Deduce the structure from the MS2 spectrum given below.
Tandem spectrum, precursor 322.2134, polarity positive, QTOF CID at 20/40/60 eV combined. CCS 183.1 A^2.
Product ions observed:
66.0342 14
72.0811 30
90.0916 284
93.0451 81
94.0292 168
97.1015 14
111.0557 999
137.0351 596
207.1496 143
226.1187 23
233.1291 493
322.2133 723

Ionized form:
[M+H]+
Chemical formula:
C17H27N3O3
Deduced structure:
CC(CO)CNC(=O)Nc1ncccc1OCC1CCCCC1
Which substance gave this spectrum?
1-[3-(cyclohexylmethoxy)pyridin-2-yl]-3-(3-hydroxy-2-methylpropyl)urea
